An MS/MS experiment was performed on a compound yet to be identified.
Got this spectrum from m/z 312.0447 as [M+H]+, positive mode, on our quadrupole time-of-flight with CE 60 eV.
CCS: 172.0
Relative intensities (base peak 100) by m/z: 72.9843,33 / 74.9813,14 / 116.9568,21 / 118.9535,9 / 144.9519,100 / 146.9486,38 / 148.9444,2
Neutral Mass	311.0383
Precursor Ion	C14H15ClNO3S+
Formula	C14H14ClNO3S
Name	5-chloro-N-[2-(4-methoxyphenoxy)ethyl]thiophene-2-carboxamide
Smiles	COc1ccc(OCCNC(=O)c2ccc(Cl)s2)cc1
